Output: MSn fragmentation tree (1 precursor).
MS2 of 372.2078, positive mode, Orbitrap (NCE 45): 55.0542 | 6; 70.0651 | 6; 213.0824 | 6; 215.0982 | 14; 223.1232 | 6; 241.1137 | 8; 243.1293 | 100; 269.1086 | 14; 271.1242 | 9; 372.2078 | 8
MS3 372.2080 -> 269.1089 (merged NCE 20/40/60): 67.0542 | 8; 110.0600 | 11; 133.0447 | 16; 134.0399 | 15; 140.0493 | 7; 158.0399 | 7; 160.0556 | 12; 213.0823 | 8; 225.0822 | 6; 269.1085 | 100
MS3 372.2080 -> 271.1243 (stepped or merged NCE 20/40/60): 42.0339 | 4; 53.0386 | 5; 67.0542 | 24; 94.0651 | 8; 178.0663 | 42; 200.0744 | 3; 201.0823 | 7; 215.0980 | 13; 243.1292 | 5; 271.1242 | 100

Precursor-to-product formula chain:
C21H27FN3O2+ -(C5H13NO)-> C16H14FN2O+
C21H27FN3O2+ -(C5H11NO)-> C16H16FN2O+
Q: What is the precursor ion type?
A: [M+H]+
Q: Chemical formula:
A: C21H26FN3O2
Q: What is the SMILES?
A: COCc1cc(N2CCCC(C(=O)NCC3CC3)C2)c2cc(F)ccc2n1
